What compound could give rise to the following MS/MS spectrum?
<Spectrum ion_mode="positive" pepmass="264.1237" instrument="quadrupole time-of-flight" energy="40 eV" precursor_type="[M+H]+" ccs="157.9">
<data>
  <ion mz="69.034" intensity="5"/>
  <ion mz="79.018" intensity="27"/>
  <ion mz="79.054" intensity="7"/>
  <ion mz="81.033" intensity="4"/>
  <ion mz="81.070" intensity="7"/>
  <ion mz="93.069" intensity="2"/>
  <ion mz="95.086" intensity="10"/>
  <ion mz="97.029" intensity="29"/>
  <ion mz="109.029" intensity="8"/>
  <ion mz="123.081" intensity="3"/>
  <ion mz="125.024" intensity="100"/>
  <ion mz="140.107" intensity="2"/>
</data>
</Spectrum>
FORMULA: C14H17NO4
NAME: 5-{[2-(cyclohex-3-en-1-yl)acetamido]methyl}furan-2-carboxylic acid
SMILES: O=C(CC1CC=CCC1)NCc1ccc(C(=O)O)o1
